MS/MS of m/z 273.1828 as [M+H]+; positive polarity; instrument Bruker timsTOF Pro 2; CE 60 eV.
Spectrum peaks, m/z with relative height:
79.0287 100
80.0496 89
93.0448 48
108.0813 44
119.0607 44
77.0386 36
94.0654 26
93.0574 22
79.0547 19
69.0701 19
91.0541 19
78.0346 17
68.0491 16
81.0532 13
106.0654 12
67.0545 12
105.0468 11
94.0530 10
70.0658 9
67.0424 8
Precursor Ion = C14H21N6+
Formula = C14H20N6
Rdbe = 8
Smiles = n1nc2ccc(N(CC3CCCCC3)C3CC3)nn2n1
